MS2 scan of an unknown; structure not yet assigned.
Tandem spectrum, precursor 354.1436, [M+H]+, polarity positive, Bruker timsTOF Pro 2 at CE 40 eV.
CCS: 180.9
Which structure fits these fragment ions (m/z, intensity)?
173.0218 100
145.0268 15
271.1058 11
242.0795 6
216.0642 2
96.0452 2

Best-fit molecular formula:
C17H18F3N3O2
What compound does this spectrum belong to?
1-[(3-methyl-1,2-oxazol-5-yl)methyl]-4-[2-(trifluoromethyl)benzoyl]piperazine
Q: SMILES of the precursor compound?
Cc1cc(CN2CCN(C(=O)c3ccccc3C(F)(F)F)CC2)on1
